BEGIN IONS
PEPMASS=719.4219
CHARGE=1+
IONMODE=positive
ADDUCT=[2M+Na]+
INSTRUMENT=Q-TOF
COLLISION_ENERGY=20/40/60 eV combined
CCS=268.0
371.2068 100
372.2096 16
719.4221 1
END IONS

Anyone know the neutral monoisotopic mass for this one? 348.2161. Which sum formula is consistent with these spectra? C18H28N4O3.
